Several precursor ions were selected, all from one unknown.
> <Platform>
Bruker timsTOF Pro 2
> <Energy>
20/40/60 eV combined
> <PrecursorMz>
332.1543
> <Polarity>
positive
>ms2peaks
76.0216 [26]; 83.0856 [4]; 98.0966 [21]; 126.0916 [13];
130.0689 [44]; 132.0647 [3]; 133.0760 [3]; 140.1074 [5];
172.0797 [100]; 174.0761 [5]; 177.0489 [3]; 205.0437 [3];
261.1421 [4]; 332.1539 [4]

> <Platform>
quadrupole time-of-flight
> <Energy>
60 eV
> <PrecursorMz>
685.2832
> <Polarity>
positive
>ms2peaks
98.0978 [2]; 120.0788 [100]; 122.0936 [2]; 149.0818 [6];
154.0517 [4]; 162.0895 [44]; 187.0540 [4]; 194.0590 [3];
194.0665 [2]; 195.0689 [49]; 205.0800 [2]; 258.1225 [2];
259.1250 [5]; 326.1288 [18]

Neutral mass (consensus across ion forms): 331.1470 from 332.1543 as [M+H]+, 331.1470 from 685.2832 as [2M+Na]+
{"formula": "C16H21N5OS", "fragments": "from the [2M+Na]+ precursor, 162.0895 C8H13NNaO+, 120.0788 C6H11NNa+", "smiles": "Cc1cccc(-n2nnnc2SCC(=O)N2CCCCCC2)c1"}
